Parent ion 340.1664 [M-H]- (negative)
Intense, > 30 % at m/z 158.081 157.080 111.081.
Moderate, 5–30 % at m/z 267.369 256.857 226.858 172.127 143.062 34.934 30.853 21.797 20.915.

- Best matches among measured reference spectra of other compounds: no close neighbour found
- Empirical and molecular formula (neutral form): C19H23N3O3
- Annotated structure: Cn1nc(-c2ccccc2)cc1C(=O)NC1CCCCCC1C(=O)O
- Name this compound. rac-(1R,2S)-2-(1-methyl-3-phenyl-1H-pyrazole-5-amido)cycloheptane-1-carboxylic acid
- MS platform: Bruker timsTOF Pro 2
- Energy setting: 60 eV
- CCS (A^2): 203.5
